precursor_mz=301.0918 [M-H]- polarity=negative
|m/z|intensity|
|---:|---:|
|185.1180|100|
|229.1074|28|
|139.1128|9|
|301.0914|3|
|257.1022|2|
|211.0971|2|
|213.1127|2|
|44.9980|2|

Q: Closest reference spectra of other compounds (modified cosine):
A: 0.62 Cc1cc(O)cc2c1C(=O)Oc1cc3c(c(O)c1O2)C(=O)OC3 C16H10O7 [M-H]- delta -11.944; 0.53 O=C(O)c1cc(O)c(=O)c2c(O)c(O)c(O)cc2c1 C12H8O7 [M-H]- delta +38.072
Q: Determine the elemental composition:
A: C13H18O8
Q: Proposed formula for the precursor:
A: C13H17O8-
Q: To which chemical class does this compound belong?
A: Carboxylic acids and derivatives / Tetracarboxylic acids and derivatives
Q: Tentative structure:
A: C=C(C(=O)O)C(CCCCCCOC(=O)C(=O)O)C(=O)O
Q: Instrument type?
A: Orbitrap ID-X, MSn scans merged into one pseudo-MS2
Q: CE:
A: merged NCE 15/20/40/60
